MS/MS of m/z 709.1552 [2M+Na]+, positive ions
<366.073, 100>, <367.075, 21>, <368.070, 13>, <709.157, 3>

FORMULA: C14H18FN3O2S2
INSTRUMENT: Bruker timsTOF Pro 2
COLLISION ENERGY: stepped 20/40/60 eV
CCS: 249.7
